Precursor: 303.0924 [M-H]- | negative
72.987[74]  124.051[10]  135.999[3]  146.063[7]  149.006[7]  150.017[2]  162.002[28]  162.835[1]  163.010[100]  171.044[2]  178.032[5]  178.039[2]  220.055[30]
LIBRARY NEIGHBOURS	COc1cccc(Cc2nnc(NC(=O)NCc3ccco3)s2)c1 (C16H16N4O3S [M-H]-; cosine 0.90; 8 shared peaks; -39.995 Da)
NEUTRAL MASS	304.0994
CANDIDATE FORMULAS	C15H22Cl2O2 (0.0 ppm), C14H16N4O2S (+0.9 ppm), C9H20O11 (-2.9 ppm), C15H17N2O3P (+6.6 ppm); 51 CHNOPSFCl formulas within 10 ppm
FORMULA	C14H16N4O2S
PRECURSOR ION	C14H15N4O2S-
SMILES	C=CCNC(=O)Nc1nnc(Cc2cccc(OC)c2)s1
INSTRUMENT	Bruker timsTOF Pro 2
COLLISION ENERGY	40 eV
CCS	189.8
